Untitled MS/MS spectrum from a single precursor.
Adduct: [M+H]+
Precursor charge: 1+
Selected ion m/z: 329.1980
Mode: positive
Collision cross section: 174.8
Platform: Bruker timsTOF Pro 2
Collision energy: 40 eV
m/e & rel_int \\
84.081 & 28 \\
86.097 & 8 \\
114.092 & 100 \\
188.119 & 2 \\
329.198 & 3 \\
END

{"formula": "C18H24N4O2", "smiles": "CCN1CCOC(C(=O)N2CCN(c3ccccc3C#N)CC2)C1"}
